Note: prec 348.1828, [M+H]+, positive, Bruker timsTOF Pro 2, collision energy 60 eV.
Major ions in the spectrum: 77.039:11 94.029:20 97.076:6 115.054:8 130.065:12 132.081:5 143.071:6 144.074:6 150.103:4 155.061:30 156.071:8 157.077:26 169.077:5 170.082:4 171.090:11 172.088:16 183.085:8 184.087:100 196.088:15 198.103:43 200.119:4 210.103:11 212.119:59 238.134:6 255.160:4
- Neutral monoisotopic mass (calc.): 347.1746
- Give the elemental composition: C20H21N5O
- Formula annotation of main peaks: 212.119 C13H14N3+; 198.103 C12H12N3+; 184.087 C11H10N3+; 157.077 C10H9N2+; 155.061 C10H7N2+
- Sum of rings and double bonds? 13
- Write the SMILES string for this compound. O=C(c1ccc[nH]1)N1CCCN(c2ccc(-c3ccccc3)nn2)CC1
